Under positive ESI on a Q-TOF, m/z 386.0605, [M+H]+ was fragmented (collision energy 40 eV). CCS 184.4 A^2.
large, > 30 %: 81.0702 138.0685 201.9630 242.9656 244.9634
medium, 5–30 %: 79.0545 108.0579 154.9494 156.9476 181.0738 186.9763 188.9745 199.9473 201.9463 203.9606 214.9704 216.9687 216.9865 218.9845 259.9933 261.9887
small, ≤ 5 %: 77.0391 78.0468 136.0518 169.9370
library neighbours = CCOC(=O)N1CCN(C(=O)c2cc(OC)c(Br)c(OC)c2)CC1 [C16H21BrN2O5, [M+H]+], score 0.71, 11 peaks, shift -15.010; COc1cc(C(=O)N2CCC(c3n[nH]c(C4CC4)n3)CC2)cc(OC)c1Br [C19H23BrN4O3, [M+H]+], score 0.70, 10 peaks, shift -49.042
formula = C16H20BrNO5
fragments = 242.9656 C9H8BrO3+; 214.9704 C8H8BrO2+; 201.9630 C7H7BrO2+; 138.0685 C8H10O2+; 81.0702 C6H9+
smiles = COc1cc(C(=O)NC2CCC(C(=O)O)CC2)cc(OC)c1Br
